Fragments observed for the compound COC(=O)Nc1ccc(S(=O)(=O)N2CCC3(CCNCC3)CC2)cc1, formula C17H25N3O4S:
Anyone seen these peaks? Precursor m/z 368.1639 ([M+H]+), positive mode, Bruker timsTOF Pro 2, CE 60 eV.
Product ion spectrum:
big peaks (above 30% of base peak): m/z 96.0810 [C6H10N+], 135.0319 [C7H5NO2+]
mid-size peaks (5-30%): m/z 77.0389 [C6H5+], 79.0417 [C5H5N+], 79.0546 [C6H7+], 82.0654 [C5H8N+], 90.0341 [C6H4N+], 94.0657 [C6H8N+], 108.0812 [C7H10N+], 110.0966 [C7H12N+], 118.0289 [C7H4NO+], 122.0603 [C7H8NO+], 124.1121 [C8H14N+], 138.1278 [C9H16N+], 150.0551 [C8H8NO2+], 166.0503
